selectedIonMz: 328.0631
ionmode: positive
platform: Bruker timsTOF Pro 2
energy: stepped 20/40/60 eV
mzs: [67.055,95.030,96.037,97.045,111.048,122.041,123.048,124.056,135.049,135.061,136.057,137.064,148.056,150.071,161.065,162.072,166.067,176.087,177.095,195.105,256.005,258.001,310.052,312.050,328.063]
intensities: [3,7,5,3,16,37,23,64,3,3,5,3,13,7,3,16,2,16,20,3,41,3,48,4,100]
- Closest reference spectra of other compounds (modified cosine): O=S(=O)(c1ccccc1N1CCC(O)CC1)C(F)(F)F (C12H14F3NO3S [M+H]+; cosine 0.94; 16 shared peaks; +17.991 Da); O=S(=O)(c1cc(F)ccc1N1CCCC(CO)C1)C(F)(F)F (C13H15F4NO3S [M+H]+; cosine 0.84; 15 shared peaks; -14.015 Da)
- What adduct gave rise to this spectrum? [M+H]+
- Exact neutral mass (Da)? 327.0552
- Which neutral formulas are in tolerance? C12H13F4NO3S (+1.8 ppm), C10H16ClFN3O4P (+2.2 ppm), C8H18N5O3PS2 (-9.3 ppm); 81 CHNOPSFCl formulas within 10 ppm
- What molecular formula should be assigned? C12H13F4NO3S
- Determine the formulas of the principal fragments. 310.052 C12H12F4NO2S+; 256.005 C8H6F4NO2S+; 177.095 C11H12FN+; 176.087 C11H11FN+; 162.072 C10H9FN+; 150.071 C9H9FN+; 148.056 C9H7FN+; 96.037 C6H5F+
- What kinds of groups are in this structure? sulfone, alcohol, aniline nitrogen, benzene ring, piperidine, trifluoromethyl, aryl fluoride
- Annotation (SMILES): O=S(=O)(c1cc(F)ccc1N1CCC(O)CC1)C(F)(F)F
